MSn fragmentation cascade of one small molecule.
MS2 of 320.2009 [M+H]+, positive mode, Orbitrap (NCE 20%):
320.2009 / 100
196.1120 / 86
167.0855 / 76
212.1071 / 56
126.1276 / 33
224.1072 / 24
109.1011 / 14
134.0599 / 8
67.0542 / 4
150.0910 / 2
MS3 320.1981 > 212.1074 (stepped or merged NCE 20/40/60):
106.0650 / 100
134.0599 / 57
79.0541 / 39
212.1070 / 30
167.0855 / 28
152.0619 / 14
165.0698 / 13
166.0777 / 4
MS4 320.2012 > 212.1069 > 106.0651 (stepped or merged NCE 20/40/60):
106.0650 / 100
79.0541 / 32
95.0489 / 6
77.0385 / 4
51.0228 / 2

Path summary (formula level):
C22H26NO+ -(C8H12)-> C14H14NO+ -(C7H6O)-> C7H8N+
{"formula": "C22H25NO", "smiles": "C(C(=O)NCCC1=CCCCC1)(c1ccccc1)c1ccccc1"}
